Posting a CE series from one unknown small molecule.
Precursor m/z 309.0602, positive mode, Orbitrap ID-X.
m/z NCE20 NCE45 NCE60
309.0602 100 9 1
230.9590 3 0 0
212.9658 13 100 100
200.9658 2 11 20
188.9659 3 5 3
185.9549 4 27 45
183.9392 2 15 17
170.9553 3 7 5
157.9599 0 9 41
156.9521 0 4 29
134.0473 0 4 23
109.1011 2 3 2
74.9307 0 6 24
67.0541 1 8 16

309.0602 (C14H18BrN2O+) is most intense at low collision energy but is overtaken by 212.9658 (C7H6BrN2O+) at high collision energy.
Q: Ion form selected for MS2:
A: [M+H]+
Q: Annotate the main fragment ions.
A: 212.9658 C7H6BrN2O+, 200.9658 C6H6BrN2O+, 185.9549 C6H5BrNO+, 183.9392 C6H3BrNO+, 157.9599 C5H5BrN+, 156.9521 C5H4BrN+, 134.0473 C7H6N2O+, 67.0541 C5H7+
Q: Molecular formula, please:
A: C14H17BrN2O
Q: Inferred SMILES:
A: O=C(NCCC1=CCCCC1)c1cncc(Br)c1
